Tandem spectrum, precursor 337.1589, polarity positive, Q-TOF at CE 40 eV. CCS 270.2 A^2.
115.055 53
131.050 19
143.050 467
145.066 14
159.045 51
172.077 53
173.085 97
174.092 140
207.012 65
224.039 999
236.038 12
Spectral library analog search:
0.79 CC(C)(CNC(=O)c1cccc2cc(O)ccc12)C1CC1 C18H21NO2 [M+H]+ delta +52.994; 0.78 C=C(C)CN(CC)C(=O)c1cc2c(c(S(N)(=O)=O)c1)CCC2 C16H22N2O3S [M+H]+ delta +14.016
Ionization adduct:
[M+H]+
Computed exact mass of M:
336.1508
Elemental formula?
C17H24N2O3S
Which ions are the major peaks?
224.039 C10H10NO3S+, 207.012 C10H7O3S+, 174.092 C11H12NO+, 173.085 C11H11NO+, 172.077 C11H10NO+, 143.050 C10H7O+, 115.055 C9H7+
If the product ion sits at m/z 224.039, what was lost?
C7H15N
Does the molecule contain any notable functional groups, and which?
amide; sulfonamide; benzene ring
Translate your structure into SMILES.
CC1(C)CN(C(=O)c2cc3c(c(S(N)(=O)=O)c2)CCC3)C1(C)C
